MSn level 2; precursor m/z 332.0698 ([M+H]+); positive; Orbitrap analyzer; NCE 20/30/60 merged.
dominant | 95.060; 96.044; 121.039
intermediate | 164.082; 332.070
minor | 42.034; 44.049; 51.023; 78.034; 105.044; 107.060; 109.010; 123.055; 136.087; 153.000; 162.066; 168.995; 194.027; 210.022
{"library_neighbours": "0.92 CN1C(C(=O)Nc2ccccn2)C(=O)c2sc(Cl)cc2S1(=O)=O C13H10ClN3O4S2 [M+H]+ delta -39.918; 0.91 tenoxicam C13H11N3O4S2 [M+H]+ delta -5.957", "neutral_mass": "331.0627", "formula": "C15H13N3O4S", "fragments": "164.082 C8H10N3O+, 121.039 C6H5N2O+, 95.060 C5H7N2+, 78.034 C5H4N+", "rdbe": "11", "groups": "amide, sulfonamide, benzene ring, pyridine", "name": "piroxicam", "smiles": "CN1C(C(=O)Nc2ccccn2)=C(O)c2ccccc2S1(=O)=O"}
